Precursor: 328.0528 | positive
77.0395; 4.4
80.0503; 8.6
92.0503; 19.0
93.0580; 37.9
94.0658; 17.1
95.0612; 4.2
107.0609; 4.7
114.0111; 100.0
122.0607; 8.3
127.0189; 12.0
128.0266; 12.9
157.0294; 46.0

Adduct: [M+H]+
Formula: C13H14ClN3O3S
Fragments: 128.0266 C6H7ClN+; 114.0111 C5H5ClN+; 94.0658 C6H8N+; 93.0580 C6H7N+; 92.0503 C6H6N+
Diagnostic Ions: 77.0395 = phenyl
Smiles: COc1cc(NS(=O)(=O)c2cnc3n2CCC3)ccc1Cl
Instrument: Bruker timsTOF Pro 2
Collision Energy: 60 eV
Ccs: 175.0
